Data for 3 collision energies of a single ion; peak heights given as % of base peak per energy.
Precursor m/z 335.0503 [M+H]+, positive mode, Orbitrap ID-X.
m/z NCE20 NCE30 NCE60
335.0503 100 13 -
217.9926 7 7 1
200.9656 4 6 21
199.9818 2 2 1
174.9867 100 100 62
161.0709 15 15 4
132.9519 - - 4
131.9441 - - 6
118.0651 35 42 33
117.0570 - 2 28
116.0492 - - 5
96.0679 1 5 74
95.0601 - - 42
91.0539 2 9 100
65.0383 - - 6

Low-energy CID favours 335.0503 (C14H16BrN4O+), whereas high-energy CID favours 91.0539 (C7H7+).
Fragment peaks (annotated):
200.9656 C6H6BrN2O+; 174.9867 C5H8BrN2+; 161.0709 C9H9N2O+; 118.0651 C8H8N+; 117.0570 C8H7N+; 96.0679 C5H8N2+; 95.0601 C5H7N2+; 91.0539 C7H7+
Which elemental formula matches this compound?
C14H15BrN4O
Write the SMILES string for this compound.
Cc1ccccc1C=NNC(=O)c1c(Br)c(C)nn1C
